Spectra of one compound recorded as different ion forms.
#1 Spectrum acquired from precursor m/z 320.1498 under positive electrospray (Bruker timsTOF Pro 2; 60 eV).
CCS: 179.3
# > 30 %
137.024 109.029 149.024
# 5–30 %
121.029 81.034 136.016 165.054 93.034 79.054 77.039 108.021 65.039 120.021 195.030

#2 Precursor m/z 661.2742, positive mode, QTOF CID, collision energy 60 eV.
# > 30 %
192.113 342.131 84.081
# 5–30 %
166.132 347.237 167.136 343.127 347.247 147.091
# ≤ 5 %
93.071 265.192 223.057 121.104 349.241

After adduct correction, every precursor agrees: 319.1425 from 320.1498 as [M+H]+; 319.1425 from 661.2742 as [2M+Na]+.
1. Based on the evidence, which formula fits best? C17H21NO5
2. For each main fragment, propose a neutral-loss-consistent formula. from the [2M+Na]+ precursor, 342.131 C17H21NNaO5+; 93.071 C7H9+; 84.081 C5H10N+
3. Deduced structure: C1CC(=C)CCN1C(=O)c1ccc(OCC(=O)O)c(OCC)c1
4. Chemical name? 2-[2-ethoxy-4-(4-methylidenepiperidine-1-carbonyl)phenoxy]acetic acid
